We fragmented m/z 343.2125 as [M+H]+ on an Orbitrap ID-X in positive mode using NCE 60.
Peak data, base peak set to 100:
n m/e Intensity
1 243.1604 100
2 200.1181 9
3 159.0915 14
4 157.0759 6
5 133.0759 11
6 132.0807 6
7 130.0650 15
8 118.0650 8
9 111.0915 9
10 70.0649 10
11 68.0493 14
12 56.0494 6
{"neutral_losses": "C5H8O2 (C5H8O2 (Boc group as isobutene + CO2)) to 243.1604", "formula": "C19H26N4O2", "smiles": "Cc1cc(N2CCN(C(=O)OC(C)(C)C)CC2)n(-c2ccccc2)n1"}
